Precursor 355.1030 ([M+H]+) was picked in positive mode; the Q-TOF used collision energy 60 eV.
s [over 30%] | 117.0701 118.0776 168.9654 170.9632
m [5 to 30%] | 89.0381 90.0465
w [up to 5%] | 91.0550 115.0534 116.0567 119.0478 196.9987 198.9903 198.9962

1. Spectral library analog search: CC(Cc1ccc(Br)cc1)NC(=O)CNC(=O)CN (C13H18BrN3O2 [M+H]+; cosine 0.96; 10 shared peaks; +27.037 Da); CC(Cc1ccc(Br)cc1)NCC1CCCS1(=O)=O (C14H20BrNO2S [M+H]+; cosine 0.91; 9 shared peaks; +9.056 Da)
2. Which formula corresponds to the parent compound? C16H23BrN2O2
3. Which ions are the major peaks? 168.9654 C7H6Br+; 118.0776 C9H10+; 117.0701 C9H9+; 90.0465 C7H6+; 89.0381 C7H5+
4. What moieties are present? amide, benzene ring, aryl bromide
5. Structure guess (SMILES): CC(Cc1ccc(Br)cc1)NC(=O)CNC(=O)C(C)(C)C
